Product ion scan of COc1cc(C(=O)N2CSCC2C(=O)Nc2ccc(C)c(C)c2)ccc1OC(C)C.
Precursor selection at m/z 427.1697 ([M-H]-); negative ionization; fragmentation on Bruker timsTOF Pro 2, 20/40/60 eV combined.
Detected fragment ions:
84.9756 26 C3HOS-
120.0826 20 C8H10N-
122.0378 4 C7H6O2-
136.0531 9 C8H8O2-
176.0357 11 C9H6NO3-
182.0047 5
191.0581 5 C10H9NO3-
205.0380 10
206.0648 92 C11H12NOS-
215.0839 5 C12H11N2O2-
225.0602 8
234.1140 11 C13H16NO3-
252.0713 9 C12H14NO3S-
312.1612 14
381.1828 33 C22H25N2O4-
427.1703 100 C23H27N2O4S-
